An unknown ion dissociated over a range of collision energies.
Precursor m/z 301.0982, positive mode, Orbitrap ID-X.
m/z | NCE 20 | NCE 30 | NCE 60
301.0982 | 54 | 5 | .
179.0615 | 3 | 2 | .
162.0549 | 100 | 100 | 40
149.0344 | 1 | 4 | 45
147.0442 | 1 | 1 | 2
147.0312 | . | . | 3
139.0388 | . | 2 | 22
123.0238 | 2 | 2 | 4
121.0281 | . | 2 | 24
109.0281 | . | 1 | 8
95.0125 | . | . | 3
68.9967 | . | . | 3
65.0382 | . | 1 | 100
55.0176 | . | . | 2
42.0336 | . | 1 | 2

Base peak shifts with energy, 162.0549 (C9H8NO2+) first, then 65.0382 (C5H5+) at the top of the ramp.
Ion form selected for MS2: [M+H]+
Fragment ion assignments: 162.0549 C9H8NO2+, 121.0281 C7H5O2+, 65.0382 C5H5+
Composition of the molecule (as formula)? C16H13FN2O3
In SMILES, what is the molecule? O1COc2ccc(C(C)=NNC(=O)c3cccc(F)c3)cc21
